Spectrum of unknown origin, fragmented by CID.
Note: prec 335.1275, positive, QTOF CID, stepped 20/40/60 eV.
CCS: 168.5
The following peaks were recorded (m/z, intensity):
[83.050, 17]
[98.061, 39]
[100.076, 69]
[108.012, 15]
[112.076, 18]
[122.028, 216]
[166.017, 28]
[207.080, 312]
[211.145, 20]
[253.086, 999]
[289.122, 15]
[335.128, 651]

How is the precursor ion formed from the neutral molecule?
[M+H]+
List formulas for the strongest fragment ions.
253.086 C8H17N2O5S+; 207.080 C7H15N2O3S+; 122.028 C3H8NO2S+
From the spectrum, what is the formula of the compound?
C13H22N2O6S
What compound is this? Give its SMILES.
CS(=O)(=O)N(CC(=O)O)CC1CN(C(=O)CC2CC2)CCO1
Best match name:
2-(N-{[4-(2-cyclopropylacetyl)morpholin-2-yl]methyl}methanesulfonamido)acetic acid
